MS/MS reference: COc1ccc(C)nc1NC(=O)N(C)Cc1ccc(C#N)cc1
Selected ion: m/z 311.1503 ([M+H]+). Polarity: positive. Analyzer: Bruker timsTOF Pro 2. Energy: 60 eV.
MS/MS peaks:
65.039 (I=0.06)
89.039 (I=0.41)
92.050 (I=0.46)
94.053 (I=0.07)
116.050 (I=1.00)
122.048 (I=0.07)
150.043 (I=0.19)
165.066 (I=0.05)
